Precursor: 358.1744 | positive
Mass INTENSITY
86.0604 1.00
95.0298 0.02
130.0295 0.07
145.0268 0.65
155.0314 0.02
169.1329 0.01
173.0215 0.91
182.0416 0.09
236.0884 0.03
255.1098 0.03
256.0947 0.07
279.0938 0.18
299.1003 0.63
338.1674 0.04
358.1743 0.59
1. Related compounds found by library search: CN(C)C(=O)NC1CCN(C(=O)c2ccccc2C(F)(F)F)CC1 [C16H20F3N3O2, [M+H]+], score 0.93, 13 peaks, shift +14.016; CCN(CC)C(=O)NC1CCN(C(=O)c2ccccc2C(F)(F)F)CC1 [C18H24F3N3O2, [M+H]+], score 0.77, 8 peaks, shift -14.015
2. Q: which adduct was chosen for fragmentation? [M+H]+
3. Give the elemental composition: C17H22F3N3O2
4. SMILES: CCN(C)C(=O)NC1CCN(C(=O)c2ccccc2C(F)(F)F)CC1
5. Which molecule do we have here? 3-ethyl-3-methyl-1-{1-[2-(trifluoromethyl)benzoyl]piperidin-4-yl}urea
6. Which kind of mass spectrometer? Bruker timsTOF Pro 2
7. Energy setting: stepped 20/40/60 eV
8. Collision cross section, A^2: 173.8
